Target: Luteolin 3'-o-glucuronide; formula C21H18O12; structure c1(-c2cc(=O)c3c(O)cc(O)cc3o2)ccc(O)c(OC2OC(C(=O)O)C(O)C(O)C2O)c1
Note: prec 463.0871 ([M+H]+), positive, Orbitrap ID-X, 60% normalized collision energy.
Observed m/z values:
153.0183 66 | 287.0553 999
